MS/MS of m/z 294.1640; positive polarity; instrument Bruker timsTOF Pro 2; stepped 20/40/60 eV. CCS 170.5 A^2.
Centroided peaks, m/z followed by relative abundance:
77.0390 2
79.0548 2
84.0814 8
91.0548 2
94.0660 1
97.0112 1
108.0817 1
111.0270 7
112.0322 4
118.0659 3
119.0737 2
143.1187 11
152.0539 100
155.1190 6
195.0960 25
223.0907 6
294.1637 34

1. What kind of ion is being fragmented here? [M+H]+
2. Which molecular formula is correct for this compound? C15H23N3OS
3. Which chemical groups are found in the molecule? amide; tertiary amine; pyrrolidine; thiazole
4. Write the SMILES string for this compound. CN(CC(=O)N1CCCC1)Cc1nc2c(s1)CCCC2
